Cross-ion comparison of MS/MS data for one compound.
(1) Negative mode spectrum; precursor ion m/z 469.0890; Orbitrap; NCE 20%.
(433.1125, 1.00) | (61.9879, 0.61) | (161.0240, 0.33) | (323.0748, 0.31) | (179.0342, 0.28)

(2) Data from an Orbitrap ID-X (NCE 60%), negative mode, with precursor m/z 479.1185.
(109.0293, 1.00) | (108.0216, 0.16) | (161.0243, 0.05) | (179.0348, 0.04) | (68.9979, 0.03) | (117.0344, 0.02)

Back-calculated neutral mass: 434.1196 from 469.0890 as [M+Cl]-, 434.1203 from 479.1185 as [M+HCOO]-.
Formula	C21H22O10
Fragments	from the [M+Cl]- precursor, 433.1125 C21H21O10-; 179.0342 C9H7O4-; 161.0240 C9H5O3-
Class	Saccharolipids
Smiles	O=C1C=CC(O)(C=CC(=O)OCC2OC(Oc3ccc(O)cc3)C(O)C(O)C2O)C=C1
Name	Robustaside D
